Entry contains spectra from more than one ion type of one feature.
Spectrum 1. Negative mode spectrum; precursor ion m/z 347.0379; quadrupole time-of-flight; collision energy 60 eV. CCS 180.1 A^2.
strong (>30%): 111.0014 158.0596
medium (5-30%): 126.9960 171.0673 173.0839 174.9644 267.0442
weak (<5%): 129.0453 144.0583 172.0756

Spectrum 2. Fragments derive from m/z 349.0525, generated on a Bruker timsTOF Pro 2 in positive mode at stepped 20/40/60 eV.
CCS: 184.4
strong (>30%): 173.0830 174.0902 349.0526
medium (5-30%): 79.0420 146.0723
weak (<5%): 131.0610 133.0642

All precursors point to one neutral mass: 348.0452 from 347.0379 as [M-H]-, 348.0452 from 349.0525 as [M+H]+.
Q: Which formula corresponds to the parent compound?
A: C15H13ClN4O2S
Q: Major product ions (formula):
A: from the [M+H]+ precursor, 173.0830 C9H9N4+; 79.0420 C5H5N+
Q: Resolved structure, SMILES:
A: Cn1nc(-c2ccncc2)cc1NS(=O)(=O)c1ccc(Cl)cc1
Q: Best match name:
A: 4-chloro-N-[1-methyl-3-(pyridin-4-yl)-1H-pyrazol-5-yl]benzene-1-sulfonamide
